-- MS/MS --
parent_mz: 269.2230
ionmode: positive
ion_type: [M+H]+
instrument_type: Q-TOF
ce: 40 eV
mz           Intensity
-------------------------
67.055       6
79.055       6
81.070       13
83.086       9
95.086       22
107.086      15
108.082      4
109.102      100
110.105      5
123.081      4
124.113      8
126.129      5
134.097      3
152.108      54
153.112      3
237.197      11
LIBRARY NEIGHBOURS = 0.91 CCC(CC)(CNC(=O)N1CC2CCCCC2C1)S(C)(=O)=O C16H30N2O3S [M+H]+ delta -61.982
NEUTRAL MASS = 268.2151
FORMULA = C15H28N2O2
FRAGMENTS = 237.197 C14H25N2O+; 152.108 C9H14NO+; 124.113 C8H14N+; 109.102 C8H13+; 107.086 C8H11+; 95.086 C7H11+; 83.086 C6H11+; 81.070 C6H9+
GROUPS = methoxy, urea, pyrrolidine
SMILES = C1CCC2CN(C(=O)NC(COC)C(C)C)CC2C1
NAME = N-(1-methoxy-3-methylbutan-2-yl)-octahydro-1H-isoindole-2-carboxamide
